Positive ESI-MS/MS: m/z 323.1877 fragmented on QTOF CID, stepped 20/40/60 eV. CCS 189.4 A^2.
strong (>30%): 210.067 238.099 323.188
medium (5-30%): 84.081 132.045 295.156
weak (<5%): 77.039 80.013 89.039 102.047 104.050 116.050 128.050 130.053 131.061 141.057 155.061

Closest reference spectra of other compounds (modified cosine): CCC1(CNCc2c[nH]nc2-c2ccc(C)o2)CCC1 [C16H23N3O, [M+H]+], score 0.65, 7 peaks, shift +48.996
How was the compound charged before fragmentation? [M+H]+
Candidate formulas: C9H23FN10S (-2.4 ppm), C15H30O5S (-3.0 ppm), C19H22N4O (+3.3 ppm), C12H19FN10 (+8.1 ppm); 23 CHNOPSFCl formulas within 10 ppm
Which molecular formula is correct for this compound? C19H22N4O
2D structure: N#CC1(c2nc(-c3cccc(CN4CCCCC4)c3)no2)CCC1
